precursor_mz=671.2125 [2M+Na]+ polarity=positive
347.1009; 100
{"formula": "C18H16N2O4", "precursor_ion": "C36H32N4NaO8+", "fragments": "347.1009 C18H16N2NaO4+", "instrument": "Bruker timsTOF Pro 2", "collision_energy": "40 eV", "ccs": "247.0"}
